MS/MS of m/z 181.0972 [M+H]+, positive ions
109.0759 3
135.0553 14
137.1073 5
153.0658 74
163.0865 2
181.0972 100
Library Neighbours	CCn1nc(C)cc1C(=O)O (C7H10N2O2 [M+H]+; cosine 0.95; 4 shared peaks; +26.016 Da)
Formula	C9H12N2O2
Name	3-cyclopropyl-1-ethyl-1H-pyrazole-5-carboxylic acid
Smiles	CCn1nc(C2CC2)cc1C(=O)O
Instrument	Orbitrap ID-X
Collision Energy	20% (normalized)
